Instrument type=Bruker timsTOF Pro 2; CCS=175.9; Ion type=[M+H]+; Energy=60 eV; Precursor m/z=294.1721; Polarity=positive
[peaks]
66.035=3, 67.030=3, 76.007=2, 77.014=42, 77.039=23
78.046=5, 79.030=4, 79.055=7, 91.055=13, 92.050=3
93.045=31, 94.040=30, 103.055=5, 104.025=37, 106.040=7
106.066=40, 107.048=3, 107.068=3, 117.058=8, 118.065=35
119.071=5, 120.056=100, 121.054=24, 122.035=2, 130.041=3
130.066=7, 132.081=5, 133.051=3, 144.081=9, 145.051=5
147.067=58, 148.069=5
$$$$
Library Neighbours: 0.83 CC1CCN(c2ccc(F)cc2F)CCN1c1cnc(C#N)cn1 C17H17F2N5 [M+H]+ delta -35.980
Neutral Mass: 293.1640
Formula: C17H19N5
Fragments: 147.067 C7H7N4+; 120.056 C6H6N3+; 77.014 C4HN2+
Smiles: n1cc(N2CCN(c3ccccc3)CC2CC)ncc1C#N
